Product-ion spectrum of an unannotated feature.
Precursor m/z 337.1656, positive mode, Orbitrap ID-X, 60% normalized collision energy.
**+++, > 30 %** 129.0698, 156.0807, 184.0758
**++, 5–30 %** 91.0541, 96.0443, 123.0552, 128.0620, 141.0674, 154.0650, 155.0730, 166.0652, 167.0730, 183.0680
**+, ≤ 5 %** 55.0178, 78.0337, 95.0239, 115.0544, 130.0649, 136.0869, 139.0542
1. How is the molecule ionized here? [M+H]+
2. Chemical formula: C19H20N4O2
3. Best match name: 1-ETHYL-N-METHYL-N-[(2-PHENOXYPYRIDIN-3-YL)METHYL]-1H-PYRAZOLE-3-CARBOXAMIDE
4. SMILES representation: CCn1ccc(C(=O)N(C)Cc2cccnc2Oc2ccccc2)n1
